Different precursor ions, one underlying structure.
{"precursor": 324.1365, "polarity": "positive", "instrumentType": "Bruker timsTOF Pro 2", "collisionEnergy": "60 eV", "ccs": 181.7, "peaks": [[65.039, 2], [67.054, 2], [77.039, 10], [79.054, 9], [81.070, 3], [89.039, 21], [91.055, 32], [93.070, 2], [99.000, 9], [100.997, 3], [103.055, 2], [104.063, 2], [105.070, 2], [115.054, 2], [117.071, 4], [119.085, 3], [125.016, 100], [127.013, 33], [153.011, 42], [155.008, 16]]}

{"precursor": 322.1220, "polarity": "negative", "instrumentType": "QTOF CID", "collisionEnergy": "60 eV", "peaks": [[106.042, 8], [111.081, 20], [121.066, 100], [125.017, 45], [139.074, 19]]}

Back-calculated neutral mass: 323.1292 from 324.1365 as [M+H]+, 323.1293 from 322.1220 as [M-H]-.
Question: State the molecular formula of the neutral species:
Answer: C17H22ClNO3
Question: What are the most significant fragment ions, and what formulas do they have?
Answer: from the [M+H]+ precursor, 153.011 C8H6ClO+, 125.016 C7H6Cl+, 91.055 C7H7+, 89.039 C7H5+, 77.039 C6H5+
Question: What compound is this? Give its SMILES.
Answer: Cc1cc(Cl)ccc1C(=O)NCC12CCC(CO)(CC1)OC2
